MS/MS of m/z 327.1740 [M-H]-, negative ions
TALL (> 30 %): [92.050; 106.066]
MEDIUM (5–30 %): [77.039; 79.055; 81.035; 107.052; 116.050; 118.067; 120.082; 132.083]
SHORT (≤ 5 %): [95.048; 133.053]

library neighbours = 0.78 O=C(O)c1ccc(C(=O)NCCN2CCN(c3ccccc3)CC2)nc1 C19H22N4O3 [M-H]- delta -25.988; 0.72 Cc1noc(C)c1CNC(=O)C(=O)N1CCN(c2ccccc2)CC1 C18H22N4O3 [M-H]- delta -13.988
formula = C19H24N2O3
fragments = 118.067 C8H8N-; 106.066 C7H8N-; 92.050 C6H6N-
smiles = Cc1cc(C(C)N2CCN(c3ccccc3)C(C)C2)oc1C(=O)O
instrument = Bruker timsTOF Pro 2
collision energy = 60 eV
ccs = 188.6
